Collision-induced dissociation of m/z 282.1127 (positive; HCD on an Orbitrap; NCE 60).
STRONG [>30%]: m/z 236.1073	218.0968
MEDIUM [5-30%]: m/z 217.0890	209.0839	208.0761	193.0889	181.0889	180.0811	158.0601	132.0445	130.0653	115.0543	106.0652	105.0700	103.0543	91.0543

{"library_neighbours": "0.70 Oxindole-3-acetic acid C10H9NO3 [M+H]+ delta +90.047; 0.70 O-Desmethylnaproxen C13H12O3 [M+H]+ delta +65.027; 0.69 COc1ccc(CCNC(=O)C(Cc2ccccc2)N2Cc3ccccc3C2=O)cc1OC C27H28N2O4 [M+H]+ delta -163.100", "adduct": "[M+H]+", "neutral_mass": "281.1052", "candidate_formulas": "C17H15NO3 (+0.8 ppm), C10H21ClN3O2P (-2.0 ppm), C7H13F2N7O3 (+2.2 ppm), C11H21Cl2N3O (-2.6 ppm), C11H16N5O2P (+4.5 ppm); 15 CHNOPSFCl formulas within 5 ppm", "formula": "C17H15NO3", "fragments": "236.1073 C16H14NO+, 218.0968 C16H12N+, 91.0543 C7H7+", "smiles": "CC(C(=O)O)c1ccc(N2Cc3ccccc3C2=O)cc1", "name": "indoprofen"}
